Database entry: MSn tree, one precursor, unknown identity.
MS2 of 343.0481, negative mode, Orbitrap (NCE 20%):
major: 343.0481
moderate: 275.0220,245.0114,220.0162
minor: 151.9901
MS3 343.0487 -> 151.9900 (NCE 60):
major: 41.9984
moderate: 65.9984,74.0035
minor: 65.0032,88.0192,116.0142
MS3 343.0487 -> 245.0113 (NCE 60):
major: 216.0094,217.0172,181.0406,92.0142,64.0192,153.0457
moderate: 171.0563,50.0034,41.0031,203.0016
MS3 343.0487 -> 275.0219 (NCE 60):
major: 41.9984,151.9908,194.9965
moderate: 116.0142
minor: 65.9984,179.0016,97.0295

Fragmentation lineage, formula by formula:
C17H12ClN2O4- -(C10H9NO3)-> C7H3ClNO-
C17H12ClN2O4- -(C5H6O2)-> C12H6ClN2O2-
C17H12ClN2O4- -(C4H4O)-> C13H8ClN2O3-
1. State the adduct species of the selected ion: [M-H]-
2. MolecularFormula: C17H13ClN2O4
3. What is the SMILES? O=C(Nc1ccc(Cl)cc1C(=O)NCc1ccco1)c1ccco1
